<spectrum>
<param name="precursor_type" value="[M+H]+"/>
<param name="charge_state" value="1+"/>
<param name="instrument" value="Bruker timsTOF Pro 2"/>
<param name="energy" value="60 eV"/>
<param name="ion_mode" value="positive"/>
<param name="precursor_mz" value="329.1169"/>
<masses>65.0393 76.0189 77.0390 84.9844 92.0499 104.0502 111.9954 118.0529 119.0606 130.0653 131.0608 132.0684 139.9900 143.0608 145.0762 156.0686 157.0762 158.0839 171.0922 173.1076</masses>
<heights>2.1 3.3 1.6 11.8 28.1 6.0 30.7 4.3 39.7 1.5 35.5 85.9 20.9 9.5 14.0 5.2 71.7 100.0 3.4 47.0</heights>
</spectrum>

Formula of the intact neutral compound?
C17H17ClN4O
Precursor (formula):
C17H18ClN4O+
Major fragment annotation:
173.1076 C11H13N2+, 158.0839 C10H10N2+, 157.0762 C10H9N2+, 139.9900 C6H3ClNO+, 132.0684 C8H8N2+, 131.0608 C8H7N2+, 119.0606 C7H7N2+, 111.9954 C5H3ClN+
Give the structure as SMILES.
CC(C)C(NC(=O)c1ccncc1Cl)c1nc2ccccc2[nH]1
